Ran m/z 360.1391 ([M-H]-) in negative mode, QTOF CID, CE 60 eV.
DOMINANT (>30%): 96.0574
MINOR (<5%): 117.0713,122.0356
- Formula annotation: C18H23N3O3S
- Assign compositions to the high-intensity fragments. 122.0356 C5H4N3O-; 96.0574 C4H6N3-
- If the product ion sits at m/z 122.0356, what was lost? C13H18O2S
- Functional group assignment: amide, sulfone, benzene ring, pyrazole
- Candidate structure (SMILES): Cc1cccc(CCC(=O)Nc2cc(C)nn2C2CCS(=O)(=O)C2)c1
